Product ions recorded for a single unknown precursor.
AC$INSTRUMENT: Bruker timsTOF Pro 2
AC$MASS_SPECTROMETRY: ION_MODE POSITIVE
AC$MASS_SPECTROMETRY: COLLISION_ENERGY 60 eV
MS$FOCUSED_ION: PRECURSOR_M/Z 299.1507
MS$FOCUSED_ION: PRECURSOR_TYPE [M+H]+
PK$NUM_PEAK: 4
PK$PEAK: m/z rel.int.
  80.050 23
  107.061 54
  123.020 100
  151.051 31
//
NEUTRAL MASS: 298.1430
PRECURSOR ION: C16H19N4O2+
FRAGMENTS: 151.051 C7H7N2O2+; 123.020 C5H3N2O2+; 107.061 C6H7N2+; 80.050 C5H6N+
FORMULA: C16H18N4O2
GROUPS: amide; pyridine; pyrazole
SMILES: C=CCC(NC(=O)c1cnn2c1OCCC2)c1ccncc1
